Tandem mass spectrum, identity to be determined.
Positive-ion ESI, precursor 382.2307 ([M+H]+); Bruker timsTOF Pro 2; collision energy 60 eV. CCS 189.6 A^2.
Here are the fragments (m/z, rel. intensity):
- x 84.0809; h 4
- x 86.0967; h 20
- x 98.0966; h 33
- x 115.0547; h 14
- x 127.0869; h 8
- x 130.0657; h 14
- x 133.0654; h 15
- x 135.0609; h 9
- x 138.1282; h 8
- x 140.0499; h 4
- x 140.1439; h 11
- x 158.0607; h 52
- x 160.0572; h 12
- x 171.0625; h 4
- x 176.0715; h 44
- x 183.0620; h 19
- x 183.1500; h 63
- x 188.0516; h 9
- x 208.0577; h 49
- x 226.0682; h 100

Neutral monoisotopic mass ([M+H]+): 382.2307 - 1.0073 = 381.2234 Da
38 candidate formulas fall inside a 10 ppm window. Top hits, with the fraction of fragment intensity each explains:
C15H35N5O2S2 +0.5 ppm, 65%
C15H27N9O3 -0.7 ppm, 93%
C20H29F2N3O2 +1.7 ppm, 97%
C14H31N5O7 +2.8 ppm, 66%
C18H31N5O2S +9.4 ppm, 58%
Most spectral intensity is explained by C20H29F2N3O2; it sits at +1.7 ppm with RDBE 7.
Proposed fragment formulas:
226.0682 C11H10F2NO2+, loss of C9H20N2
208.0577 C11H8F2NO+, loss of C9H22N2O
183.1500 C10H19N2O+, loss of C10H11F2NO
183.0620 C10H9F2O+, loss of C10H21N3O
176.0715 C10H10NO2+, loss of C10H20F2N2
133.0654 C9H9O+, loss of C11H21F2N3O
115.0547 C9H7+, loss of C11H23F2N3O2
98.0966 C6H12N+, loss of C14H18F2N2O2
86.0967 C5H12N+, loss of C15H18F2N2O2
Assign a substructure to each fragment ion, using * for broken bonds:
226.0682 *C(=O)N1CCc2ccc(OC(F)F)cc2C1
183.1500 *C(=O)NCC(C)CN1CCCCC1
183.0620 *CCc1ccc(OC(F)F)cc1C*
176.0715 *Oc1ccc2c(c1)CN(C(*)=O)CC2
All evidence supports C20H29F2N3O2 with the connectivity CC(CNC(=O)N1CCc2ccc(OC(F)F)cc2C1)CN1CCCCC1.
Remember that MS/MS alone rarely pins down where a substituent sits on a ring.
